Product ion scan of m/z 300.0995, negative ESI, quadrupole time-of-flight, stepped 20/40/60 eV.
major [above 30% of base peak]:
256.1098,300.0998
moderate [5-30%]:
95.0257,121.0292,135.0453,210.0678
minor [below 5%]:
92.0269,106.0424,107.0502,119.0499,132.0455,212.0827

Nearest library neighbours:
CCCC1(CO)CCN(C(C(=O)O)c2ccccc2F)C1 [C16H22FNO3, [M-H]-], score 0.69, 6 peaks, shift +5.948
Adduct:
[M-H]-
What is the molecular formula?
C15H15N3O4
Structural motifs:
carboxylic acid, phenol, benzene ring, morpholine
Output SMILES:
O=C(O)c1cnc(N2CCOC(c3cccc(O)c3)C2)cn1
